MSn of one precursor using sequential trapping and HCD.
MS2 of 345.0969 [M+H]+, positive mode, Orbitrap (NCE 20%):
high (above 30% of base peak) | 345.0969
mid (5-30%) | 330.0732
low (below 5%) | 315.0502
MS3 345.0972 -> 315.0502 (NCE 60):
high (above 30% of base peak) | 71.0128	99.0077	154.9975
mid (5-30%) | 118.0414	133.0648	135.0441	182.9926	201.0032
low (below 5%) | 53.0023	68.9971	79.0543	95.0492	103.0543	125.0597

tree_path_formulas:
C18H17O7+ -(C2H6)-> C16H11O7+
FORMULA	C18H16O7
NP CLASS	Shikimates and Phenylpropanoids > Flavonoids > Flavones
SMILES	COc1ccc(-c2cc(=O)c3c(O)c(OC)c(O)c(OC)c3o2)cc1
NAME	Nevadensin
